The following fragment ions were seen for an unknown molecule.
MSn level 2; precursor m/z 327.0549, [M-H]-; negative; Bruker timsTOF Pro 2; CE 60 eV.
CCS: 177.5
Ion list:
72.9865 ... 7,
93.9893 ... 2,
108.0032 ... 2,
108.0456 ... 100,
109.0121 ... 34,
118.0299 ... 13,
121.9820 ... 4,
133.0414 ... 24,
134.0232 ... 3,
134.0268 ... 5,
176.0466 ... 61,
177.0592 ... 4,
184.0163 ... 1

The [M-H]- assignment implies a neutral mass of 327.0549 + 1.0073 = 328.0622 Da.
Taking C15H12N4O3S from the 94 candidates at 10 ppm (-2.5 ppm error, RDBE 12).
Fragment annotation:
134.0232 C7H4NO2-, loss of C8H7N3OS
133.0414 C7H5N2O-, loss of C8H6N2O2S
121.9820 C4N3S-, loss of C11H11NO3
118.0299 C7H4NO-, loss of C8H7N3O2S
108.0456 C6H6NO-, loss of C9H5N3O2S
Cleaved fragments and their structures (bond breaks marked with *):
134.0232 *C(=O)c1c[nH]c(C)cc1=O
121.9820 *C=Cc1nnc(N*)s1
108.0456 *c1c[nH]c(C)cc1=O
Solution: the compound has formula C15H12N4O3S and SMILES Cc1cc(=O)c(C(=O)Nc2nnc(C=Cc3ccco3)s2)c[nH]1.
